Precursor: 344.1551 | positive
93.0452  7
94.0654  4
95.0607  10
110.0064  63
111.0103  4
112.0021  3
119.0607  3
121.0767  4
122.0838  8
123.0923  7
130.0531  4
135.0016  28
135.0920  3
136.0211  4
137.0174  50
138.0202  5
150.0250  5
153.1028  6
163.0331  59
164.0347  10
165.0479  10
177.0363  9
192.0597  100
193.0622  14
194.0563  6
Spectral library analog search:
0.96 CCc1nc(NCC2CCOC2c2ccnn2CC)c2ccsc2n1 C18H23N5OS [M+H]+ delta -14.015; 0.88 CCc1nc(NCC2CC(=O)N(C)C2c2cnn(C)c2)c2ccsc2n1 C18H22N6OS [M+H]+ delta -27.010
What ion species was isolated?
[M+H]+
Monoisotopic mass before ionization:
343.1467
Suggest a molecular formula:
C17H21N5OS
Assign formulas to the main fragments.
192.0597 C9H10N3S+, 163.0331 C8H7N2S+, 137.0174 C6H5N2S+, 135.0016 C6H3N2S+, 95.0607 C5H7N2+
Give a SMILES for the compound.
CCc1nc(NCC2CCOC2c2ccnn2C)c2ccsc2n1
Which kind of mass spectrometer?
Bruker timsTOF Pro 2
CE:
60 eV
Collision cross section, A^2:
181.6
